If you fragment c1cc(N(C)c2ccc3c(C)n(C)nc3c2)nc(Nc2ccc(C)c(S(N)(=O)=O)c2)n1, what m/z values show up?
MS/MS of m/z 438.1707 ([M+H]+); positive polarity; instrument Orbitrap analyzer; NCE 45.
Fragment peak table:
dominant: m/z 357.1812 [C21H21N6+]
intermediate: m/z 328.1551, 342.1580 [C20H18N6+], 438.1698 [C21H24N7O2S+], 327.1350, 341.1503 [C20H17N6+]
minor: m/z 316.1551, 56.0494, 184.0868 [C11H10N3+], 302.1397, 301.1323, 326.1394, 211.1101, 210.1022, 186.1023 [C11H12N3+], 174.1025 [C10H12N3+]
